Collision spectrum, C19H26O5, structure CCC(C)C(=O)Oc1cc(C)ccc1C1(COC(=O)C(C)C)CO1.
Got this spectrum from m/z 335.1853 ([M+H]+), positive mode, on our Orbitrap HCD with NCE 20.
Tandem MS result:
163.0753 4
145.0646 100
85.0645 3
71.0489 4
57.0697 7
43.0542 2
